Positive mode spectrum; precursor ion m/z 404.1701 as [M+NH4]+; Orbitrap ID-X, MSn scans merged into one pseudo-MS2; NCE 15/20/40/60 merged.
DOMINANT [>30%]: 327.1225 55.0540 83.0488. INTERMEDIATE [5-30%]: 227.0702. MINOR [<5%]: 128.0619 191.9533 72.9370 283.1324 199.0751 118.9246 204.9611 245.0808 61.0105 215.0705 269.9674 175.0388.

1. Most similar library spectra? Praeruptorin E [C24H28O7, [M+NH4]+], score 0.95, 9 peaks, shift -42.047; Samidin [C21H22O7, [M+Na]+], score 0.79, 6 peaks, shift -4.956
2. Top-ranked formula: C21H22O7
3. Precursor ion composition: C21H26NO7+
4. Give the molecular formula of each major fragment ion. 327.1225 C19H19O5+; 227.0702 C14H11O3+; 83.0488 C5H7O+; 55.0540 C4H7+
5. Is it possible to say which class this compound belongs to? Phenylpropanoids and polyketides > Coumarins and derivatives > Pyranocoumarins
6. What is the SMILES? CC=C(C)C(=O)OC1C(OC(C)=O)c2c(ccc3ccc(=O)oc23)OC1(C)C
7. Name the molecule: DL-Praeruptorin A
8. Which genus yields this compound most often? Peucedanum
